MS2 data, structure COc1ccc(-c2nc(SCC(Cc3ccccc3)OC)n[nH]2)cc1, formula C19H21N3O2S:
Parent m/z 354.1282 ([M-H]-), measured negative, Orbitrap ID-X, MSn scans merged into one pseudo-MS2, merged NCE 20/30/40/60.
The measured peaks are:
strong (>30%): 205.0314 [C9H7N3OS-] 162.0019 118.0299
medium (5-30%): 354.1276 [C19H20N3O2S-] 322.1016 [C18H16N3OS-] 177.0255 90.0350 57.9756 50.0035
weak (<5%): 307.0783 206.0394 [C9H8N3OS-] 191.0158 [C8H5N3OS-] 130.0296 89.0272
